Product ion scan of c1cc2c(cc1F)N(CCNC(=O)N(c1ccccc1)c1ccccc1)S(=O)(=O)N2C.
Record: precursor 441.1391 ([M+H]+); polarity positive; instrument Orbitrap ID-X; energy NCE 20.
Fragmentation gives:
strong (>30%): 170.097 196.076 165.082
medium (5-30%): 441.139 208.088 213.102
weak (<5%): 192.093
